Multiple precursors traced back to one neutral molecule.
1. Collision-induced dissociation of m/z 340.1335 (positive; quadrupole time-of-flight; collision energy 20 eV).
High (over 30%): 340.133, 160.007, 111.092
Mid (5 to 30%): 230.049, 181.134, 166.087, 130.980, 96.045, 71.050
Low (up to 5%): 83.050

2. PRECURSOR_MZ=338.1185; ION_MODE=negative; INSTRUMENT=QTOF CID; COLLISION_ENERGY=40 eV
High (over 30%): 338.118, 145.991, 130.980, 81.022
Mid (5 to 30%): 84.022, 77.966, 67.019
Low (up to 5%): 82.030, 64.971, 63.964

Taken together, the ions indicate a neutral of 339.1262 from 340.1335 as [M+H]+, 339.1258 from 338.1185 as [M-H]-.
Q: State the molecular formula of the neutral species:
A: C15H21N3O4S
Q: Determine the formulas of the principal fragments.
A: from the [M-H]- precursor, 145.991 C4H4NO3S-; 130.980 C4H3O3S-; 77.966 NO2S-; 67.019 C4H3O-; 64.971 HO2S-
Q: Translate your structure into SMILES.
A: C1(CNS(=O)(=O)c2ccco2)CCOC1c1c(C)nn(C)c1C
